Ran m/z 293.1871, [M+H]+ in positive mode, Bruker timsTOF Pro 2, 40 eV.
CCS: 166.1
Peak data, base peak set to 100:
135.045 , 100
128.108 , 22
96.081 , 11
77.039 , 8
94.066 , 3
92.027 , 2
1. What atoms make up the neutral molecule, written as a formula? C16H24N2O3
2. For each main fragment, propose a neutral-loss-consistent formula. 135.045 C8H7O2+, 128.108 C7H14NO+, 96.081 C6H10N+
3. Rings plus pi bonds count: 6
4. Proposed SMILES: COc1ccccc1C(=O)N(C)CC1CC(OC)CN1C
